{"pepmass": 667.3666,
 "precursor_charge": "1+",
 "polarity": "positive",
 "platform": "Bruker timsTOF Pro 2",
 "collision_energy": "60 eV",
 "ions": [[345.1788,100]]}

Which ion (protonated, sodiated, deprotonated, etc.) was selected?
[2M+Na]+
What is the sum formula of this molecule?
C17H26N2O4
